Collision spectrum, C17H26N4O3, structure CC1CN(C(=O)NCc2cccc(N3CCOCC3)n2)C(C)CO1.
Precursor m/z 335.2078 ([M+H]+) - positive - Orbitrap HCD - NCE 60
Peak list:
177.102:100[C10H13N2O+] 56.013:29[C2H2NO+] 84.044:28[C4H6NO+] 133.076:25[C8H9N2+] 106.065:23[C7H8N+] 135.117:20 59.049:13[C3H7O+] 134.084:12[C8H10N2+] 195.113:10 220.108:10[C11H14N3O2+] 120.068:9[C7H8N2+] 147.091:8[C9H11N2+] 132.068:6[C8H8N2+] 134.060:5[C8H8NO+] 121.076:5[C7H9N2+] 69.070:5[C5H9+]
